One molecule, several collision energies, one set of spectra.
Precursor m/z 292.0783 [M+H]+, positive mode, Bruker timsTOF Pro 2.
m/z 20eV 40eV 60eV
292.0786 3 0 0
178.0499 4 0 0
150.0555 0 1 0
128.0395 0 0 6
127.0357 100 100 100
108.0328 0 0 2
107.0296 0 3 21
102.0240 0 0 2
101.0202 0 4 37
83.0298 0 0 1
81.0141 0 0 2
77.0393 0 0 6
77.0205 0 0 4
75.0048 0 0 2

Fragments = 127.0357 C7H5F2+, 107.0296 C7H4F+
Formula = C15H11F2NO3
Smiles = O=C1COc2cccc(OCc3ccc(F)c(F)c3)c2N1
